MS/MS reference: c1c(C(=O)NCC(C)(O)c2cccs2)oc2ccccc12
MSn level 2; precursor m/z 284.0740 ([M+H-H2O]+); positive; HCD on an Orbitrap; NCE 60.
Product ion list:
89.038 31 C7H5+
110.989 9 C5H3OS+
145.028 100 C9H5O2+
